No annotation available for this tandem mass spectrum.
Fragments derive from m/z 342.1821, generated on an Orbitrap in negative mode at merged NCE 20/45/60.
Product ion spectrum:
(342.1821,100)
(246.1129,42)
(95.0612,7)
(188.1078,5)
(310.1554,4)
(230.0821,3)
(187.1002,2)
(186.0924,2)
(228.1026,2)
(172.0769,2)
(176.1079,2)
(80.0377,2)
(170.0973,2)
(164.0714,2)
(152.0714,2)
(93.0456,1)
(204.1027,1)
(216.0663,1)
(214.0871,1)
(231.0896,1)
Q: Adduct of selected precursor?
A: [M-H]-
Q: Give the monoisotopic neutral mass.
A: 343.1896
Q: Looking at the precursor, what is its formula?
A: C19H24N3O3-
Q: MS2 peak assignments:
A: 310.1554 C18H20N3O2-; 246.1129 C14H16NO3-; 188.1078 C12H14NO-; 95.0612 C5H7N2-
Q: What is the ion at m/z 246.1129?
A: C14H16NO3-
Q: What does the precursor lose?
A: CH4O (methanol) to 310.1554
Q: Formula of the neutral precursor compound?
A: C19H25N3O3
Q: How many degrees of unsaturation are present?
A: 9
Q: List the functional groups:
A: ester, ketone, methoxy, pyrazole
Q: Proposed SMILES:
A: COC(=O)C1=C(C)NC2=C(C(=O)CC(C)(C)C2)C1c1cnn(C)c1C
